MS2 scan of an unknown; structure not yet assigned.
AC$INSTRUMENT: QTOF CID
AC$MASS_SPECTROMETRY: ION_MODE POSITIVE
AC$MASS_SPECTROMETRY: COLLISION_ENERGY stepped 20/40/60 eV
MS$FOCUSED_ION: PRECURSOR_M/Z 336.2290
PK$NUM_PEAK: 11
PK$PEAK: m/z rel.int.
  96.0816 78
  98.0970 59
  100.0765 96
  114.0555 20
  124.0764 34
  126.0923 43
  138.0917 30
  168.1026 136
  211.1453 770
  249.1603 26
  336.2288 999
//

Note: [M+H]+ assumed; M = 336.2290 - 1.0073 = 335.2217 Da.
Searched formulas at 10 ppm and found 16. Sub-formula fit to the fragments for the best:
C11H29N9OS +0.4 ppm, 100%
C18H29N3O3 +2.5 ppm, 100%
C12H30N7O2P +5.6 ppm, 100%
C11H26FN9O2 +7.1 ppm, 100%
Parsimony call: C18H29N3O3 (+2.5 ppm, RDBE 6) beats C11H29N9OS, which covers the fragments equally but needs more heteroatom kinds.
Breaking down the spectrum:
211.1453 C11H19N2O2+, loss of C7H11NO
168.1026 C9H14NO2+, loss of C9H16N2O
100.0765 C5H10NO+, loss of C13H20N2O2; methylene-morpholinium
98.0970 C6H12N+, loss of C12H18N2O3
96.0816 C6H10N+, loss of C12H20N2O3
Compound: 4-{1-[(5-tert-butyl-1,3-oxazol-2-yl)methyl]piperidine-3-carbonyl}morpholine. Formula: C18H29N3O3. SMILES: CC(C)(C)c1cnc(CN2CCCC(C(=O)N3CCOCC3)C2)o1.
